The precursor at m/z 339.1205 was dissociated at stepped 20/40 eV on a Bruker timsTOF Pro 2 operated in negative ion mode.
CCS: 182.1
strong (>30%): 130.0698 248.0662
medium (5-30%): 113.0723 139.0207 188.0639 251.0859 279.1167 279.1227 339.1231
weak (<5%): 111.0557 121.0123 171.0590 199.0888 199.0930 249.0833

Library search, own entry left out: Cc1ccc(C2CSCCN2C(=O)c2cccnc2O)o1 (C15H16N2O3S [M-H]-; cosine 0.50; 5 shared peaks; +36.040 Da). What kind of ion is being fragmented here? [M-H]-. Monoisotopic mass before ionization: 340.1279. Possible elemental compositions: C16H24N2O2S2 (-0.4 ppm), C15H29ClO2S2 (-5.8 ppm), C14H23F3N2S2 (+6.8 ppm), C12H21F5O5 (-9.2 ppm); 68 CHNOPSFCl formulas within 10 ppm. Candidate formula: C16H24N2O2S2. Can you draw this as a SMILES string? CC1(C)CN(C(=O)NCCS(=O)Cc2ccccc2)CCS1.
